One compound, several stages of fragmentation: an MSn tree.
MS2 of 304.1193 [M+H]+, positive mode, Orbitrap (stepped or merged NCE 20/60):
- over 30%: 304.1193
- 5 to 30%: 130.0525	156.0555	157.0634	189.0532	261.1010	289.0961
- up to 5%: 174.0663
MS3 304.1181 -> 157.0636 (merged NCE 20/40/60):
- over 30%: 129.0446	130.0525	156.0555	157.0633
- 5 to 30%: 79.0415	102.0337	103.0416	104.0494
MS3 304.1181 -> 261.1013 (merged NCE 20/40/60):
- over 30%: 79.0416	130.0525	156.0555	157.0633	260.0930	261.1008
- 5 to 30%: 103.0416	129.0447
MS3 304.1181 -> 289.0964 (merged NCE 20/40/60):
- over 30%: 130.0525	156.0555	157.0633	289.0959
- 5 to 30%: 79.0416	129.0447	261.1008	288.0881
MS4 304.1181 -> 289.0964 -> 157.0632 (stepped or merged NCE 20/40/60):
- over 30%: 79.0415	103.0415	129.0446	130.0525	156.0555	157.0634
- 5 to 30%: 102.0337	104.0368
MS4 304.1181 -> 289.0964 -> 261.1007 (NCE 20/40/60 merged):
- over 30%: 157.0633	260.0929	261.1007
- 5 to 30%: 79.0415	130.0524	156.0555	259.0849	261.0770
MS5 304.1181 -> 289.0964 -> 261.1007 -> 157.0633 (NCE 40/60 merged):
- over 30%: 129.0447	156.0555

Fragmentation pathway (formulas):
C17H14N5O+ -(CH3)-> C16H11N5O+ -(CO)-> C15H11N5+
Q: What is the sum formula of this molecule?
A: C17H13N5O
Q: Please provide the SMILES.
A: COc1ccc(-c2nc3nccc(-c4cccnc4)n3n2)cc1
